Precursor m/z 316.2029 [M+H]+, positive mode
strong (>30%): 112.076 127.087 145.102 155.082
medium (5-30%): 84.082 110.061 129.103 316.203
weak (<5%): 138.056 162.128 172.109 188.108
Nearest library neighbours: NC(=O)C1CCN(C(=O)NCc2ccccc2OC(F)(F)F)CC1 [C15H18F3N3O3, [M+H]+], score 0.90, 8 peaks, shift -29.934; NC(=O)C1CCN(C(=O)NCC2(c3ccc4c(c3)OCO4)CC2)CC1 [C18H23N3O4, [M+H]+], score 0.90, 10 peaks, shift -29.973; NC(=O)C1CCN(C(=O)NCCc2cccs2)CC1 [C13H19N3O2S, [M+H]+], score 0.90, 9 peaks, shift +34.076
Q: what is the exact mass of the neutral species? 315.1947
Molecular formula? C18H25N3O2
Which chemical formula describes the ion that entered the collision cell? C18H26N3O2+
Assign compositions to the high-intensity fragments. 155.082 C7H11N2O2+, 145.102 C11H13+, 127.087 C6H11N2O+, 112.076 C6H10NO+, 110.061 C6H8NO+
Resolved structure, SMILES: Cc1ccc(C2CC2NC(=O)N2CCC(C(N)=O)CC2)cc1C
What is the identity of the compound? N1-[2-(3,4-dimethylphenyl)cyclopropyl]piperidine-1,4-dicarboxamide
Instrument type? Bruker timsTOF Pro 2
Energy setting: 20 eV
CCS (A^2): 183.5
